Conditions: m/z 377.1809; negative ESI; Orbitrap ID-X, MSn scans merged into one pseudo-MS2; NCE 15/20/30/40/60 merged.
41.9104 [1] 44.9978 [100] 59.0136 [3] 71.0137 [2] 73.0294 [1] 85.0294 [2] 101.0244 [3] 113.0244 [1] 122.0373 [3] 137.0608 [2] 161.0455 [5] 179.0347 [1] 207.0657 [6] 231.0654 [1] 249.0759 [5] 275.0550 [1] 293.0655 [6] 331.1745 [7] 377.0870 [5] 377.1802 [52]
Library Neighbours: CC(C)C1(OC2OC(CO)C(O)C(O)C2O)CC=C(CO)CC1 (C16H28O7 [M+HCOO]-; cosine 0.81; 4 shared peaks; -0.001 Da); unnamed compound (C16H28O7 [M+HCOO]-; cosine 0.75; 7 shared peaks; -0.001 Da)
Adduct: [M+HCOO]-
Neutral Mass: 332.1835
Formula: C16H28O7
Neutral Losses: CH2O2 (formic acid from the adduct) to 331.1745
Diagnostic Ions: 59.0136 = acetate or sugar cross-ring ion
Class: Organooxygen compounds
Name: (1R,4S,6R)-1,3,3-Trimethyl-2-oxabicyclo[2.2.2]oct-6-yl beta-D-glucopyranoside
Smiles: CC1(C)OC2(C)CCC1CC2OC1OC(CO)C(O)C(O)C1O
Reported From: Atractylodes lancea, Atractylodes japonica, Salvia officinalis, Salvia bucharica
